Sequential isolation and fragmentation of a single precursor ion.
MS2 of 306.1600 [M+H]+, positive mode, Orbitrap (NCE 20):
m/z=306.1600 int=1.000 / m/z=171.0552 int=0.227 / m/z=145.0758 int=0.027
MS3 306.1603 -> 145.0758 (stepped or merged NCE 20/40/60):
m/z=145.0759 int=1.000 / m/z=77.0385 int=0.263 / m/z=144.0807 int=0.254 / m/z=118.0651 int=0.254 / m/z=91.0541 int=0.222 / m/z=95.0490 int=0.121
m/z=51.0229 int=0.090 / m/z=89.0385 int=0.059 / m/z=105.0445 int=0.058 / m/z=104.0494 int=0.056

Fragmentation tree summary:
C19H20N3O+ -(C10H11NO)-> C9H9N2+
1. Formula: C19H19N3O
2. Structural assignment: CCc1cccc(C)c1NC(=O)c1ccc(-n2cccn2)cc1
